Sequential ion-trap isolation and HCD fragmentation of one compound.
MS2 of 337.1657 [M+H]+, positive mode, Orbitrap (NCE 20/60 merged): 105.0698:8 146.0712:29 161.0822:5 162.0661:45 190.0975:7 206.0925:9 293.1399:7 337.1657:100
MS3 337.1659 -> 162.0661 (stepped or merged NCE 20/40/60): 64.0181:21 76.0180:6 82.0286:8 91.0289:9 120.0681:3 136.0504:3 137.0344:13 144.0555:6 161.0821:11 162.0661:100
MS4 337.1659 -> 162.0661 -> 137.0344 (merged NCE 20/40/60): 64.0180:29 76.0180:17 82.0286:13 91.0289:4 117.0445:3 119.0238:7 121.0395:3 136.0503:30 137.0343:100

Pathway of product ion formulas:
C19H21N4O2+ -(C11H13NO)-> C8H8N3O+
Determine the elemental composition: C19H20N4O2. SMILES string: Cc1ccc(Cc2nc(-c3ccnc(N4CCOCC4)c3)no2)cc1. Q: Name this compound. 4-(4-{5-[(4-METHYLPHENYL)METHYL]-1,2,4-OXADIAZOL-3-YL}PYRIDIN-2-YL)MORPHOLINE.
